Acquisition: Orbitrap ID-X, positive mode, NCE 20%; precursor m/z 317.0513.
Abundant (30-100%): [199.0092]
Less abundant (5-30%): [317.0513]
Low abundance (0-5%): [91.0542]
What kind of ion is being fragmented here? [M+H]+. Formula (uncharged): C16H13ClN2OS. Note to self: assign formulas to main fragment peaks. 199.0092 C8H8ClN2S+; 91.0542 C7H7+. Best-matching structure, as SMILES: c1(Cl)cc2nc(NC(=O)Cc3ccccc3)sc2cc1C.
